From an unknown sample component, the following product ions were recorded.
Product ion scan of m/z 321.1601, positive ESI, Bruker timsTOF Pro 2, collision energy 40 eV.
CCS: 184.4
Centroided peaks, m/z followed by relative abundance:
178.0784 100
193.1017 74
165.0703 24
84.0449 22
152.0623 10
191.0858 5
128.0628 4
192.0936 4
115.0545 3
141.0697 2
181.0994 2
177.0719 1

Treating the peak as [M+H]+ leaves a neutral of 321.1601 - 1.0073 = 320.1528 Da.
For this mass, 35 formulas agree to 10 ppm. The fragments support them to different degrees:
C11H22FN6O2P +0.7 ppm, 95%
C20H20N2O2 +1.1 ppm, 99%
C12H24N4O4S +3.1 ppm, 92%
C13H17FN8O +5.9 ppm, 99%
Equal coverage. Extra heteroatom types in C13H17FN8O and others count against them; C20H20N2O2 stands (+1.1 ppm, RDBE 12).
Which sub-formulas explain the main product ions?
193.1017 C15H13+, loss of C5H8N2O2
178.0784 C14H10+, loss of C6H11N2O2
165.0703 C13H9+, loss of C7H12N2O2
152.0623 C12H8+, loss of C8H13N2O2
84.0449 C4H6NO+, loss of C16H15NO
Fragmentation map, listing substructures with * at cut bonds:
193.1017 *CC=C(CC*)c1cccc2ccccc12
152.0623 *C=C(*)c1cccc2ccccc12
84.0449 *C1CCC(=O)N1
Answer: C20H20N2O2, O=C1CCC(C(=O)N2CC=C(c3cccc4ccccc34)CC2)N1
